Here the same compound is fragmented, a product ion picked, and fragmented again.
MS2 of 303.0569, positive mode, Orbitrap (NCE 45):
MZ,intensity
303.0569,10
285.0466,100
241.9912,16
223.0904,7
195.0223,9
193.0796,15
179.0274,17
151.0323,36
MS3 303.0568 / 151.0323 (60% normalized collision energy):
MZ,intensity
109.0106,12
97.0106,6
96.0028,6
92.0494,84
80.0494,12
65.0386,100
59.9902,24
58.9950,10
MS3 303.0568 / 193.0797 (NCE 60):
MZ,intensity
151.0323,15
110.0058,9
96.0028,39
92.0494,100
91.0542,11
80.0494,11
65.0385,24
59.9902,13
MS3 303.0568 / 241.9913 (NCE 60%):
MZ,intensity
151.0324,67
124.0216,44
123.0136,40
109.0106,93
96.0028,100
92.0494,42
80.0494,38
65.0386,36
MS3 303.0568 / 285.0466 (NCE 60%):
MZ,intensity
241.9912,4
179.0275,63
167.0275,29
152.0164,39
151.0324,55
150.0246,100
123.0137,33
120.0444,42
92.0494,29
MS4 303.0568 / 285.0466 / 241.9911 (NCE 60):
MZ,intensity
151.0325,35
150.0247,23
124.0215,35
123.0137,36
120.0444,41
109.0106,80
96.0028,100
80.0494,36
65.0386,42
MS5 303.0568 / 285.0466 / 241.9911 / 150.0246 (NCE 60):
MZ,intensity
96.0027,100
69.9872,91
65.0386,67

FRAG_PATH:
C11H16N2O4PS+, minus C4H9O4P gives C7H7N2S+
C11H16N2O4PS+, minus CH3O4P gives C10H13N2S+
C11H16N2O4PS+, minus C3H9O gives C8H7N2O3PS+
C11H16N2O4PS+, minus H2O gives C11H14N2O3PS+, minus C3H7 gives C8H7N2O3PS+, minus CHO3P gives C7H6N2S+
Selected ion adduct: [M+H]+
What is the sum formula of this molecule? C11H15N2O4PS
Molecule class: Thiazoles
Molecular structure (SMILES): CC(C)Cc1sc(N)nc1-c1ccc(P(=O)(O)O)o1
